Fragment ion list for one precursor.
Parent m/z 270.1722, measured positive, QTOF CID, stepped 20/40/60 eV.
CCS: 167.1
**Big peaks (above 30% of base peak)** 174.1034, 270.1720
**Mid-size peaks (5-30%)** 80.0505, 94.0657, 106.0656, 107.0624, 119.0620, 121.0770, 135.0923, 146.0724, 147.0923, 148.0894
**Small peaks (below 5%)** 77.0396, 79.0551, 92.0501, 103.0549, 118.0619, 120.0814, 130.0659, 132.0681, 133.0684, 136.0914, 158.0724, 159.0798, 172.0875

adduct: [M+H]+
neutral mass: 269.1640
precursor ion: C15H20N5+
fragments: 174.1034 C10H12N3+, 147.0923 C9H11N2+, 146.0724 C8H8N3+, 135.0923 C8H11N2+, 107.0624 C6H7N2+
formula: C15H19N5
rdbe: 9
groups: aniline nitrogen, pyrazole, pyrimidine
smiles: Cc1cc(C)n(C2CN(c3ncnc4c3CCC4)C2)n1
